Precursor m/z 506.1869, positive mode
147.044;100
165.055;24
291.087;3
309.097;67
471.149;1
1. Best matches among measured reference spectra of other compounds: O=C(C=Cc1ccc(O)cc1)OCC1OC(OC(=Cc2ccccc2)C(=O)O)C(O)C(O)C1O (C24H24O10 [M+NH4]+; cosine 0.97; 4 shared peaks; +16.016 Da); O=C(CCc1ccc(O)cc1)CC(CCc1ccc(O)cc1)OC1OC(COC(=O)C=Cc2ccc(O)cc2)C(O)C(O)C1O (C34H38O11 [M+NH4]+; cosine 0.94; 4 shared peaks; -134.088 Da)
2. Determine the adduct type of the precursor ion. [M+NH4]+
3. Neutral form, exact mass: 488.1530
4. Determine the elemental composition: C21H28O13
5. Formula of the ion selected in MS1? C21H32NO13+
6. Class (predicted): Hydroxycinnamic acids and derivatives
7. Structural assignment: O=C(C=Cc1ccc(O)cc1)OCC1OC(O)C(OC2OC(CO)C(O)C(O)C2O)C(O)C1O
8. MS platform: Orbitrap ID-X
9. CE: 15% (normalized)
